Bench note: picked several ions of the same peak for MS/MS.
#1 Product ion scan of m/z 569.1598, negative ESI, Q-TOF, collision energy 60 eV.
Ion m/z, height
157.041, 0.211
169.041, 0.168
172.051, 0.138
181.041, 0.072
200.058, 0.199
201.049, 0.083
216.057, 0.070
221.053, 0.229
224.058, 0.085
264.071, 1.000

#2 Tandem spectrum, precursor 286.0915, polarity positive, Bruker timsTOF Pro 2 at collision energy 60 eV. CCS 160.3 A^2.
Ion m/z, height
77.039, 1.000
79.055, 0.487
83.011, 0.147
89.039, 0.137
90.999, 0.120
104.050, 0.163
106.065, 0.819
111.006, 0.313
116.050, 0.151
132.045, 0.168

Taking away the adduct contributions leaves 285.0835 from 569.1598 as [2M-H]-, 285.0842 from 286.0915 as [M+H]+.
Formula	C11H10F3N5O
Fragments	from the [M+H]+ precursor, 132.045 C8H6NO+, 116.050 C8H6N+, 111.006 C3H2F3O+, 106.065 C7H8N+, 104.050 C7H6N+
Smiles	c1(Cc2cccc(NC(=O)CC(F)(F)F)c2)nn[nH]n1
